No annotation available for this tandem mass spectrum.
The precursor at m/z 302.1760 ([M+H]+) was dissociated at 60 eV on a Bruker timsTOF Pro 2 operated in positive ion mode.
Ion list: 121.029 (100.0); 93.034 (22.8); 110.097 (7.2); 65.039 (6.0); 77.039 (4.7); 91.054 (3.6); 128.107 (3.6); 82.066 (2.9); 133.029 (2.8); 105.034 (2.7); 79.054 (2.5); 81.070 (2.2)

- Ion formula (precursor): C18H24NO3+
- Name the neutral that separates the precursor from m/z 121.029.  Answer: C11H19NO
- Deduce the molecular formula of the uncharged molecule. C18H23NO3
- IHD? 8
- Give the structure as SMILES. O=C(c1ccccc1OCC1CC1)N1CCC2(CCOC2)C1
